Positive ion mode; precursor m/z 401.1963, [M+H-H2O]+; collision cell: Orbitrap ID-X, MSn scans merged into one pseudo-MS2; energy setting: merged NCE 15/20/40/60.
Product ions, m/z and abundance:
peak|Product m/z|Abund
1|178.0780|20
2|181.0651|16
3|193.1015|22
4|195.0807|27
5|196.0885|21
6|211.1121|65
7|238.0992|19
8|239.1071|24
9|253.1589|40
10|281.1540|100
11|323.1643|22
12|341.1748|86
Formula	C23H30O7
Neutral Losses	C2H4O2 (acetic acid) to 341.1748
Groups	ester; ketone; phenol; alcohol; methoxy; benzene ring
Smiles	COC(=O)C1(C)CCC(=O)C2(C)c3c(O)cc(C(C)C)cc3C(O)C(OC(C)=O)C12
